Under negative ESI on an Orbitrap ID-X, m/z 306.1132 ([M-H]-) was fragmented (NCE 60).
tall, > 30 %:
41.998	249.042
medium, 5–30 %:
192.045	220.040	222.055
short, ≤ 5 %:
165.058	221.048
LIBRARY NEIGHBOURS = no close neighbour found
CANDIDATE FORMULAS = C19H17NO3 (-1.2 ppm), C10H19FN5O3P (-1.6 ppm), C12H17N7OS (-3.4 ppm); 20 CHNOPSFCl formulas within 5 ppm
FORMULA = C19H17NO3
RDBE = 12
CLASS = Phenanthrenes and derivatives / Phenanthraquinones
SMILES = CC(C)(C)C(=O)Nc1ccc2c(c1)C(=O)C(=O)c1ccccc1-2
